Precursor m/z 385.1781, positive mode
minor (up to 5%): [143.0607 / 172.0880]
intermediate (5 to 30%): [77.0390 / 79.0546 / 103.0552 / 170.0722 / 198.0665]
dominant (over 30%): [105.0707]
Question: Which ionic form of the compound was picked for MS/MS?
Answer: [M+H]+
Question: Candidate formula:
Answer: C22H20N6O
Question: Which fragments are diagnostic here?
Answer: 77.0390 = phenyl
Question: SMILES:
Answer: Cc1ccccc1Cn1ccc(NC(=O)c2ccc(Nc3ncccn3)cc2)n1
Question: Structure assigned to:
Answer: N-{1-[(2-methylphenyl)methyl]-1H-pyrazol-3-yl}-4-[(pyrimidin-2-yl)amino]benzamide
Question: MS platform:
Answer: Bruker timsTOF Pro 2
Question: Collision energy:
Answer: 60 eV
Question: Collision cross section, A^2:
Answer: 202.3
